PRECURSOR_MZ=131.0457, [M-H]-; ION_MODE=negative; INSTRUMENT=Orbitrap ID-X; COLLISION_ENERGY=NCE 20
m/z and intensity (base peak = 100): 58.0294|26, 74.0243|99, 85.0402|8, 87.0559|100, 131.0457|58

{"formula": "C4H8N2O3", "neutral_losses": "CO2 (carbon dioxide) to 87.0559; CH2O2 (formic acid (or H2O + CO)) to 85.0402", "diagnostic_ions": "74.0243 = glycinate", "class": "Carboxylic acids and derivatives / Amino acids, peptides, and analogues", "smiles": "NCC(=O)NCC(=O)O", "name": "Glycylglycine"}
